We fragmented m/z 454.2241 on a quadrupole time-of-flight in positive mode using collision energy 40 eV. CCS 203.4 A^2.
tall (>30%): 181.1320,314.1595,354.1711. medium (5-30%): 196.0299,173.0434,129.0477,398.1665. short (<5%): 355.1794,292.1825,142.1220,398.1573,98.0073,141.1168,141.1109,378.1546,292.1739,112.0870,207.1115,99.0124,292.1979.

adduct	[M+Na]+
candidate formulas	C19H31F2N5O4 (+1.1 ppm), C16H39Cl2N7S (-3.7 ppm), C17H39FN3O4PS (-7.9 ppm); 88 CHNOPSFCl formulas within 10 ppm
formula	C19H31F2N5O4
smiles	COCC1(CNC(=O)Nc2cn(C)nc2C(F)F)CCN(C(=O)OC(C)(C)C)CC1
